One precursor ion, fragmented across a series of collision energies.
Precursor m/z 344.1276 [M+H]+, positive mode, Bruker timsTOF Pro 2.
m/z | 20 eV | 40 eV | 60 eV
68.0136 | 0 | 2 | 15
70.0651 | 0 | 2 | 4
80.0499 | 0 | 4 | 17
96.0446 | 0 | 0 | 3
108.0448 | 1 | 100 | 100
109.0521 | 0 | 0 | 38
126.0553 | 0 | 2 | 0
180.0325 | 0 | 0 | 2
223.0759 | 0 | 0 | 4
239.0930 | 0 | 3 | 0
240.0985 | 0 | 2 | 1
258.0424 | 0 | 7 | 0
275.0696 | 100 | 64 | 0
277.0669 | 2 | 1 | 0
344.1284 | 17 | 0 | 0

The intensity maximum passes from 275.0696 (C13H12ClN4O+) at low energy to 108.0448 (C6H6NO+) at high energy.
{"fragments": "275.0696 C13H12ClN4O+; 108.0448 C6H6NO+; 80.0499 C5H6N+", "formula": "C17H18ClN5O", "smiles": "Cc1c(Cl)cnc(NCc2cc(OC3CCNC3)ccn2)c1C#N"}
